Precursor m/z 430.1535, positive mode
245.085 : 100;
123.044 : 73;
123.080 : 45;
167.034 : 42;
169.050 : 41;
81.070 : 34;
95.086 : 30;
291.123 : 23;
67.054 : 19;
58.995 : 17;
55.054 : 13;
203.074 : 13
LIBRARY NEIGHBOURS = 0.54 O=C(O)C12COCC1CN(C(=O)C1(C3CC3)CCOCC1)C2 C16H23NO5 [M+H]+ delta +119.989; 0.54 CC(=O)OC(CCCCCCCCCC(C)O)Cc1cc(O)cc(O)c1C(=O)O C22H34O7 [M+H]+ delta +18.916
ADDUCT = [M+NH4]+
FORMULA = C19H24O8S
FRAGMENTS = 291.123 C16H19O5+; 58.995 C2H3S+
CLASS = Phenylpropanoids and polyketides / Macrolides and analogues
SMILES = CC1CCCC(SCC(O)C(=O)O)CC(=O)c2c(O)cc(O)cc2CC(=O)O1
NAME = Sumalarin C
REPORTED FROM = Penicillium sumatraense
INSTRUMENT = Orbitrap ID-X, MSn scans merged into one pseudo-MS2
COLLISION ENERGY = NCE 20/30/40/60 merged
